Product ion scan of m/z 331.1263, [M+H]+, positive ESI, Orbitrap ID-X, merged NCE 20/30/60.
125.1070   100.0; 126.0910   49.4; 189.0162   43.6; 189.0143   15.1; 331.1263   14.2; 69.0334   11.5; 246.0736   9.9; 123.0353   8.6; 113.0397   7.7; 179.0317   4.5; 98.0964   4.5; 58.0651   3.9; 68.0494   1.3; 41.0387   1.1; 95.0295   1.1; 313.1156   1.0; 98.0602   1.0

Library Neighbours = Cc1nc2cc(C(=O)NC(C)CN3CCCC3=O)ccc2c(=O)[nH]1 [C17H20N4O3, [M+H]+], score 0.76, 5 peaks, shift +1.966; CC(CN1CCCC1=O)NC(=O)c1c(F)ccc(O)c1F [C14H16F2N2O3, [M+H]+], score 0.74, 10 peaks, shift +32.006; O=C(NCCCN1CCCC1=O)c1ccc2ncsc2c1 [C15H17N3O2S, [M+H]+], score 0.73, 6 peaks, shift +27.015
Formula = C15H17F3N2O3
Smiles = C(F)(F)(F)Oc1ccc(C(=O)NC(C)CN2CCCC2=O)cc1
